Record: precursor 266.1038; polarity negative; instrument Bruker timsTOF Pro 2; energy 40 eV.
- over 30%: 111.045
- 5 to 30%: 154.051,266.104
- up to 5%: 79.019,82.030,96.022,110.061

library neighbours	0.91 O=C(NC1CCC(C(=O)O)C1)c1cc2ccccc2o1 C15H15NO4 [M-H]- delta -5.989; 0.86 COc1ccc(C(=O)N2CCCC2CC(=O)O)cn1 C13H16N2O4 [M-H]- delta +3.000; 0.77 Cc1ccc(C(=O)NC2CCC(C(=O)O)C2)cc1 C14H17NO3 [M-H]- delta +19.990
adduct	[M-H]-
candidate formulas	C9H13F4N5 (+1.4 ppm), C13H17NO5 (+1.5 ppm), C12H18N3O2P (-9.7 ppm); 13 CHNOPSFCl formulas within 10 ppm
formula	C13H17NO5
rdbe	6
smiles	COCc1ccc(C(=O)NC2CCC(C(=O)O)C2)o1
